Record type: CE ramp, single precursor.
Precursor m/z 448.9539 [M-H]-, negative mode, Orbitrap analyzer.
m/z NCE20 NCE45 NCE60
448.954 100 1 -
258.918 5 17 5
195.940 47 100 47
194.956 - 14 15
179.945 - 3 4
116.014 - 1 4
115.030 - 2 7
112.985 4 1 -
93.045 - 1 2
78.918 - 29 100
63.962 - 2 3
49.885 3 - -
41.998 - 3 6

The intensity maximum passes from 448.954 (C14H9BrF3N4O3S-) at low energy to 78.918 (Br-) at high energy.
{"fragments": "258.918 C7H4BrN2O2S-; 78.918 Br-", "formula": "C14H10BrF3N4O3S", "smiles": "N#Cc1cc(Br)cc(S(=O)(=O)NC(=O)Cc2ccn(CC(F)(F)F)n2)c1"}
